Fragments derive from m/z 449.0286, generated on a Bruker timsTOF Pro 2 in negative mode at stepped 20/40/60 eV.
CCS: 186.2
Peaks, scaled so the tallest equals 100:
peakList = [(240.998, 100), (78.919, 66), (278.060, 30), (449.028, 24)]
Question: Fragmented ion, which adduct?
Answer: [M-H]-
Question: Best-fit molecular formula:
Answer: C18H19BrN4O3S
Question: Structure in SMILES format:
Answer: c1cccc(NC(=O)CN(C)C(=O)Cc2csc(N3CCCC3=O)n2)c1Br
